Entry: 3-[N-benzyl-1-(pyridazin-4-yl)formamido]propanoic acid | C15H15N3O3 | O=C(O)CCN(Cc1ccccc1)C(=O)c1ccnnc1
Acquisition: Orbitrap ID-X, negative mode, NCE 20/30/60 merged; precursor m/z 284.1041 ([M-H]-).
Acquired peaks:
s (above 30% of base peak): 284.1032 [C15H14N3O3-] 240.1134 [C14H14N3O-] | m (5-30%): 238.0977 [C14H12N3O-] 186.0916 107.0609 80.0500 | w (below 5%): 213.1025 211.0869 [C13H11N2O-] 149.0587 [C7H7N3O-] 106.0531 82.0167 78.0343 52.0187 [C3H2N-]
